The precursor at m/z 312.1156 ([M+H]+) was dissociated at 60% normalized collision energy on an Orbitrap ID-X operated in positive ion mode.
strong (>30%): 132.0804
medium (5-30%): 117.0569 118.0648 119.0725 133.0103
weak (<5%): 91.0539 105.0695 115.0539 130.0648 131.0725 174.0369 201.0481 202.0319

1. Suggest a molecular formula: C17H17N3OS
2. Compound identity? N-(3-cyano-4,5-dimethyl-2-thienyl)-2-(2,3-dihydro-1H-indol-1-yl)acetamide
3. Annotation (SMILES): Cc1sc(NC(=O)CN2CCc3ccccc32)c(C#N)c1C
